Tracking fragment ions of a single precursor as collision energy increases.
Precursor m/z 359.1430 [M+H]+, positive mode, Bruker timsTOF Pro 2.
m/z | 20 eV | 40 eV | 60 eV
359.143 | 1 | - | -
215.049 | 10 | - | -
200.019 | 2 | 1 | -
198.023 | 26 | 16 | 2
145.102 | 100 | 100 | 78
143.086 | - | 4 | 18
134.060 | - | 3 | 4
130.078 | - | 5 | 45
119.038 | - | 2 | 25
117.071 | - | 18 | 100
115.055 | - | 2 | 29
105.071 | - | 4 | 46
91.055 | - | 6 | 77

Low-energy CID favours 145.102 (C11H13+), whereas high-energy CID favours 117.071 (C9H9+).
Top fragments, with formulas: 198.023 C8H8NO3S+, 145.102 C11H13+, 143.086 C11H11+, 130.078 C10H10+, 119.038 C7H5NO+, 117.071 C9H9+, 115.055 C9H7+, 105.071 C8H9+. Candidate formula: C19H22N2O3S. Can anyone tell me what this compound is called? N-(3,3-dimethyl-2,3-dihydro-1H-inden-1-yl)-2-methanesulfonamidobenzamide. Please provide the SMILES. N(C(=O)c1ccccc1NS(C)(=O)=O)C1CC(C)(C)c2ccccc21.
